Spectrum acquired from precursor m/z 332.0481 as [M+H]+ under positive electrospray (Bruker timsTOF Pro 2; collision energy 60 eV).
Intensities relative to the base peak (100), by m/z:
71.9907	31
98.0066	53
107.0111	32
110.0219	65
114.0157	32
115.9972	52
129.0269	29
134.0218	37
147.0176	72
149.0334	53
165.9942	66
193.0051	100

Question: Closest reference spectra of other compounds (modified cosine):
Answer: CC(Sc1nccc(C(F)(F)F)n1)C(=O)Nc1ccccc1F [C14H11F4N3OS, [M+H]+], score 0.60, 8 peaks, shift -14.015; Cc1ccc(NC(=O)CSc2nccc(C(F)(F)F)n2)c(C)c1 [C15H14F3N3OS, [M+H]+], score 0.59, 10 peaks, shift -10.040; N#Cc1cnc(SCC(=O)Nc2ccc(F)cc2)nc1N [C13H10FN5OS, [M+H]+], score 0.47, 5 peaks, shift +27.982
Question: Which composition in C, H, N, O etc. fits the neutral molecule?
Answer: C13H9F4N3OS
Question: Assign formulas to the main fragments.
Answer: 71.9907 C2H2NS+
Question: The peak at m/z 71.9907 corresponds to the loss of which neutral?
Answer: C11H8F4N2O
Question: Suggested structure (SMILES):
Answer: O=C(CSc1nccc(C(F)(F)F)n1)Nc1cccc(F)c1
